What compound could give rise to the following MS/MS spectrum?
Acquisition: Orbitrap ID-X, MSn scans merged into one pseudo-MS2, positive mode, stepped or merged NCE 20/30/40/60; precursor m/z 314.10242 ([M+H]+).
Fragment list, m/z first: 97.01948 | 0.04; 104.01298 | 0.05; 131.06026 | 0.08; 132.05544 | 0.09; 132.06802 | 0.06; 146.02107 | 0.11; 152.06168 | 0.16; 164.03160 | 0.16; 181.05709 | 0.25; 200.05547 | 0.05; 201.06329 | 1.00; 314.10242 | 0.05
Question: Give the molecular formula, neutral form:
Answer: C13H11F4N5
Question: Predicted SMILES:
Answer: Fc1cncnc1NC1CN(c2cc(C(F)(F)F)ccn2)C1
